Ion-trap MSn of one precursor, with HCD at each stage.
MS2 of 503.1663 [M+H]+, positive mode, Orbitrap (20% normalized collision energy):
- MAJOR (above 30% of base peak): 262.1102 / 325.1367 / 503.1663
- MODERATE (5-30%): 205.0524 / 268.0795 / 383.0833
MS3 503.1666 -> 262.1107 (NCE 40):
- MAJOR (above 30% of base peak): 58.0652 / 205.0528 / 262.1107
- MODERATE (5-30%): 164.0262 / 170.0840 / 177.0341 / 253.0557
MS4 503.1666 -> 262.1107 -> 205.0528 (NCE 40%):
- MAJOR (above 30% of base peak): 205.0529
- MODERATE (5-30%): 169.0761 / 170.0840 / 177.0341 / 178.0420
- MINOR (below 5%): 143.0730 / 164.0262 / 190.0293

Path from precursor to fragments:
C28H28ClN4OS+ -(C14H11NOS)-> C14H17ClN3+ -(C3H7N)-> C11H10ClN2+
1. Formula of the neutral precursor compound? C28H27ClN4OS
2. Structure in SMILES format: Cc1ccc(NCCN(C)CCNc2ccnc3cc(Cl)ccc23)c2c(=O)c3ccccc3sc12
